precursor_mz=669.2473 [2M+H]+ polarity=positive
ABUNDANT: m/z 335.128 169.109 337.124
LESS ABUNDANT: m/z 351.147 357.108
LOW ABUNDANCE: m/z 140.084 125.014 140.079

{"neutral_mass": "334.1197", "formula": "C16H19ClN4O2", "precursor_ion": "C32H39Cl2N8O4+", "fragments": "169.109 C7H13N4O+, 140.084 C6H10N3O+", "smiles": "O=C(CCc1ccc(Cl)cc1)N1CCCC(c2nc(=O)[nH][nH]2)C1", "instrument": "Bruker timsTOF Pro 2", "collision_energy": "stepped 20/40/60 eV", "ccs": "236.7"}
